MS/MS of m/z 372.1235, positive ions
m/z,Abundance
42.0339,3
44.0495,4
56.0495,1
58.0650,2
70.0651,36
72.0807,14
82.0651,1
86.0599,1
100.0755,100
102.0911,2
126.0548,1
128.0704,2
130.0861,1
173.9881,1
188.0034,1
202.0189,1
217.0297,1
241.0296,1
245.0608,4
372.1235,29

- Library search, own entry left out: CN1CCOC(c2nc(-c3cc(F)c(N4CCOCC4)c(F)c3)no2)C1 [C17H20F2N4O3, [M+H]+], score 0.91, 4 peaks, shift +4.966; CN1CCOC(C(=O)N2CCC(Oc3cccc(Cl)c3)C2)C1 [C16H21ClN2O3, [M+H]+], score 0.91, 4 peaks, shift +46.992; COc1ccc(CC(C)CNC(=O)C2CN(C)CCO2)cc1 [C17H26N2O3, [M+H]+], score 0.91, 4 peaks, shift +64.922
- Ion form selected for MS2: [M+H]+
- What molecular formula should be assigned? C17H23Cl2N3O2
- Anyone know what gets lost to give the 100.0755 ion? C12H14Cl2N2O
- Structural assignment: CN1CCOC(C(=O)N2CCCN(c3ccc(Cl)c(Cl)c3)CC2)C1
- MS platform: Orbitrap ID-X
- Collision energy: merged NCE 20/45/60
